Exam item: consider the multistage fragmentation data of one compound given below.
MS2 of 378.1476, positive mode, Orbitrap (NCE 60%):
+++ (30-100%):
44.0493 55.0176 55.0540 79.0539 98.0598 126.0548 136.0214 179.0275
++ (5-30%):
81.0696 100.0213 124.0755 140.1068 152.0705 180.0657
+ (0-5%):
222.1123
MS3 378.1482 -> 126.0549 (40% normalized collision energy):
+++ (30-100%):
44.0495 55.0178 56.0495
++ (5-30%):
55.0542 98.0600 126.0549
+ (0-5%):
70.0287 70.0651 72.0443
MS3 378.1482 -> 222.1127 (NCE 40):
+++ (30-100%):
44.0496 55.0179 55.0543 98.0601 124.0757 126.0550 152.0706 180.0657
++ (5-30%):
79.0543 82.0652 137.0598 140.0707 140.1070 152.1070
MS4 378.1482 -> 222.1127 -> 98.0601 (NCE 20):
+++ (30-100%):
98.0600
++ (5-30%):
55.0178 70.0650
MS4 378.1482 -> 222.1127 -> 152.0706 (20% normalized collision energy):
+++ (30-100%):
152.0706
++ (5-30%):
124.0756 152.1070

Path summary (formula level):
C18H24N3O4S+ -(C12H16N2O2S)-> C6H8NO2+
- What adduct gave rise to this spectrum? [M+H]+
- Which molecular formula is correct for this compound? C18H23N3O4S
- Enter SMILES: COC1CCC2OCCN(C(=O)CCc3nc(-c4cccs4)no3)C2C1
